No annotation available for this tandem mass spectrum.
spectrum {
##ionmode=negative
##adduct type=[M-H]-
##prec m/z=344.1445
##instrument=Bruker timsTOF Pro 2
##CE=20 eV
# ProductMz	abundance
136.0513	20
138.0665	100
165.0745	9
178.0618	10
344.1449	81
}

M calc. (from [M-H]-): 344.1445 + 1.0073 = 345.1518 Da
Mass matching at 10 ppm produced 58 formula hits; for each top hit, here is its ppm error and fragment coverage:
C11H23N9S2 0.0 ppm, 100%
C18H23N3O2S +2.0 ppm, 100%
C10H19N9O5 +2.5 ppm, 100%
Fragment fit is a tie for C18H23N3O2S and C11H23N9S2. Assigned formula C18H23N3O2S (+2.0 ppm, RDBE 9).
Assigned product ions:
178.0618 C8H8N3O2-, loss of C10H14S
165.0745 C10H13S-, loss of C8H9N3O2
138.0665 C6H8N3O-, loss of C12H14OS
136.0513 C6H6N3O-, loss of C12H16OS
Cleaved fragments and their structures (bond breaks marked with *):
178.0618 *CC(=O)NCc1nc(C)cc(=O)[nH]1
165.0745 *Sc1ccc(C(C)(C)C)cc1
138.0665 *NCc1nc(C)cc(=O)[nH]1
136.0513 *NCc1nc(C)cc(=O)[nH]1
So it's c1(C(C)(C)C)ccc(SCC(=O)NCc2nc(C)cc(=O)[nH]2)cc1, which fits C18H23N3O2S.
